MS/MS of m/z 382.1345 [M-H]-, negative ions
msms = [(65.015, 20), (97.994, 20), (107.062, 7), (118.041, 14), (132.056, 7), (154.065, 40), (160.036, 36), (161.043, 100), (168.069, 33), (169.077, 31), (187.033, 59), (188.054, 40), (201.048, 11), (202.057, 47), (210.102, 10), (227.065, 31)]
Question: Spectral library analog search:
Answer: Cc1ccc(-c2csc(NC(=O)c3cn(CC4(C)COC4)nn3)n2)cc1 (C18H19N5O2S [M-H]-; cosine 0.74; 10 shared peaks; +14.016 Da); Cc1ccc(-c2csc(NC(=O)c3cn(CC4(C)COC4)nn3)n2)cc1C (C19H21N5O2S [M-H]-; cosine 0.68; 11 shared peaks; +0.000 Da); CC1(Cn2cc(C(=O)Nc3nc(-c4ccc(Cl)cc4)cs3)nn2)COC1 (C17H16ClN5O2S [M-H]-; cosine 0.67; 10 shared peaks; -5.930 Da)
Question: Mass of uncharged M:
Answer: 383.1416
Question: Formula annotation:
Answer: C19H21N5O2S
Question: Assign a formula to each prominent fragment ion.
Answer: 202.057 C11H10N2S-; 201.048 C11H9N2S-; 188.054 C11H10NS-; 187.033 C10H7N2S-; 118.041 C6H4N3-; 107.062 C6H7N2-; 97.994 C3H2N2S-; 65.015 C3HN2-
Question: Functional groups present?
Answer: amide; benzene ring; thiazole
Question: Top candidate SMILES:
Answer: Cc1ccc(-c2csc(NC(=O)c3cn(CC4(C)COC4)nn3)n2)c(C)c1
Question: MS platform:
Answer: Bruker timsTOF Pro 2
Question: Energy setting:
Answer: 60 eV
Question: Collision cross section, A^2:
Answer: 209.1
